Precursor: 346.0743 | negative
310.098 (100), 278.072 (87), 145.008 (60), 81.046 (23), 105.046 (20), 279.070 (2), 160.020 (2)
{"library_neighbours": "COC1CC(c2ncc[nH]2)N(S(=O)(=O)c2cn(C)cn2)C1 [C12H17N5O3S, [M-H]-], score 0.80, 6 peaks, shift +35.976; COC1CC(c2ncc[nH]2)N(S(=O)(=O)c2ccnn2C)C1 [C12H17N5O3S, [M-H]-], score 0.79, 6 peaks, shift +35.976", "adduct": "[M+Cl]-", "neutral_mass": "311.1052", "candidate_formulas": "C12H17N5O3S (-1.0 ppm), C10H11F2N9O (-1.8 ppm), C17H14FN3O2 (-6.8 ppm), C12H22FNO3S2 (+7.7 ppm); 42 CHNOPSFCl formulas within 10 ppm", "formula": "C12H17N5O3S", "fragments": "310.098 C12H16N5O3S-; 278.072 C11H12N5O2S-; 145.008 C4H5N2O2S-; 105.046 C6H5N2-; 81.046 C4H5N2-", "smiles": "COC1CC(c2ncc[nH]2)N(S(=O)(=O)c2cnn(C)c2)C1", "name": "4-{[(4R)-2-(1H-imidazol-2-yl)-4-methoxypyrrolidin-1-yl]sulfonyl}-1-methyl-1H-pyrazole", "instrument": "Bruker timsTOF Pro 2", "collision_energy": "stepped 20/40/60 eV", "ccs": "168.8"}
